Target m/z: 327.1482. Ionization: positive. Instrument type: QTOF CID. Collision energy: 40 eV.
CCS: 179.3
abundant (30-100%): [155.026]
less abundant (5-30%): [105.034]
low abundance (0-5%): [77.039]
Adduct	[M+H]+
Formula	C16H23ClN2O3
Fragments	155.026 C8H8ClO+, 105.034 C7H5O+, 77.039 C6H5+
Diagnostic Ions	77.039 = phenyl
Groups	amide, methoxy, tertiary amine, benzene ring, pyrrolidine, aryl chloride
Smiles	CNC(=O)C1(COC)CCCN1Cc1ccc(OC)c(Cl)c1
Name	1-[(3-chloro-4-methoxyphenyl)methyl]-2-(methoxymethyl)-N-methylpyrrolidine-2-carboxamide
